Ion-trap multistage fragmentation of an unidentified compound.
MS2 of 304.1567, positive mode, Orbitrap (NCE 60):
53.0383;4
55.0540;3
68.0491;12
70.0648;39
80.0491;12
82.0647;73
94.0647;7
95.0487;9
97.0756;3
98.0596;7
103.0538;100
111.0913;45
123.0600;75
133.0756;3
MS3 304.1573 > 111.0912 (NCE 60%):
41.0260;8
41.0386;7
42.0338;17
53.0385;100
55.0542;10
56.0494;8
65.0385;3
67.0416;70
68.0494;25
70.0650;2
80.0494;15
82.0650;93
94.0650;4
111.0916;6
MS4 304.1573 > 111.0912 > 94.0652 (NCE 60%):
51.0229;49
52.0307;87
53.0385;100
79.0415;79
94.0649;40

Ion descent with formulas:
C15H19FN5O+ -(C9H8FN3O)-> C6H11N2+ -(H3N)-> C6H8N+
ADDUCT	[M+H]+
FORMULA	C15H18FN5O
SMILES	CC(NC(=O)C1CCNc2c1nnn2C)c1ccc(F)cc1
